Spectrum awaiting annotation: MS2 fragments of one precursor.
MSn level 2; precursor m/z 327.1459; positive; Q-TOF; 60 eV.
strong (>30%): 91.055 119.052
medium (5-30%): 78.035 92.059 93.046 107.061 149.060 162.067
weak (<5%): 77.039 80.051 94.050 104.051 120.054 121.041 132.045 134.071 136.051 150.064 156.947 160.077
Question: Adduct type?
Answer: [M+H]+
Question: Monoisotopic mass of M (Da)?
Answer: 326.1379
Question: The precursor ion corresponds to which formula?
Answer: C17H19N4O3+
Question: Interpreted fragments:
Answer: 162.067 C8H8N3O+; 149.060 C9H9O2+; 132.045 C8H6NO+; 119.052 C8H7O+; 91.055 C7H7+
Question: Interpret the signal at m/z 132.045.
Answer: C8H6NO+
Question: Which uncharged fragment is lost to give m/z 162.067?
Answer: C9H11NO2
Question: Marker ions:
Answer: 91.055 = benzyl/tropylium
Question: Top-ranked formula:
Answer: C17H18N4O3
Question: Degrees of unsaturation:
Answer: 11
Question: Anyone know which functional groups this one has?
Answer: amide, methoxy, benzene ring, pyridine
Question: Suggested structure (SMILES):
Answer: COCc1ccccc1C(=O)NCCn1nc2ccccn2c1=O
